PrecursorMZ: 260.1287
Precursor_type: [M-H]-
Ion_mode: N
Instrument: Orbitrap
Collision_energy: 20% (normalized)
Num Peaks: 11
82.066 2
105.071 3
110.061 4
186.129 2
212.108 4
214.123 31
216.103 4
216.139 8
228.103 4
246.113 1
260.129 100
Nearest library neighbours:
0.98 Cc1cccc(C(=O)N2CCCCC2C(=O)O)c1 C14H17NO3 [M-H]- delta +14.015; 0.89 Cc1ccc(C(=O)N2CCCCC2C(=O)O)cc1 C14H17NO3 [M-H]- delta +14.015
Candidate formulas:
C10H20ClN5O (+1.3 ppm), C15H19NO3 (-2.0 ppm), C10H19F4NO2 (+3.0 ppm); 7 CHNOPSFCl formulas within 5 ppm
Predicted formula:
C15H19NO3
Precursor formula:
C15H18NO3-
Which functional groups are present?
carboxylic acid; amide; benzene ring; piperidine
Resolved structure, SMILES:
Cc1cc(C)cc(C(=O)N2CCCCC2C(=O)O)c1
Which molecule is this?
1-(3,5-DIMETHYLBENZOYL)PIPERIDINE-2-CARBOXYLIC ACID
